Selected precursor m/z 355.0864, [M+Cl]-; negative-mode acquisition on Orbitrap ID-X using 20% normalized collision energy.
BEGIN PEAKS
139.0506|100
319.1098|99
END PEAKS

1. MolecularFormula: C16H17FN2O4
2. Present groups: ester, alcohol, methoxy, benzene ring, pyrazole, aryl fluoride
3. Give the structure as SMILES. CC1(O)Cc2[nH][nH]c(=O)c2C(c2cccc(F)c2)C1C(=O)OC
